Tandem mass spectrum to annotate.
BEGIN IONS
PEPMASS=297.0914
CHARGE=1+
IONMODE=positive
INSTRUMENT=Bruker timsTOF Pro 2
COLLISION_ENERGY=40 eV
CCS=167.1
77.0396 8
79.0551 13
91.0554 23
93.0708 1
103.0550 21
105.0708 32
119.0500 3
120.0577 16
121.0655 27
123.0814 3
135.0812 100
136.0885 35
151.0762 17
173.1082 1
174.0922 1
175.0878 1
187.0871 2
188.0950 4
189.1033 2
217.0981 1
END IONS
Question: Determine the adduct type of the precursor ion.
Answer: [M+H]+
Question: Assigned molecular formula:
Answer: C13H16N2O4S
Question: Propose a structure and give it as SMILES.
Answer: COc1cc(C)c(S(=O)(=O)Nc2nocc2C)cc1C
